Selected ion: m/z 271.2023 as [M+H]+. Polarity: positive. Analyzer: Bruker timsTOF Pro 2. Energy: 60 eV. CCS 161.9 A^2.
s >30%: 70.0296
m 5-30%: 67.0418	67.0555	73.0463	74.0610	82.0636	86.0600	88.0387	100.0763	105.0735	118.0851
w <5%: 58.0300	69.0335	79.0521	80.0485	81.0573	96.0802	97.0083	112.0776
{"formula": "C14H26N2O3", "smiles": "N1(C(=O)N(C)C(C)C)CCOC(COCC2CC2)C1"}
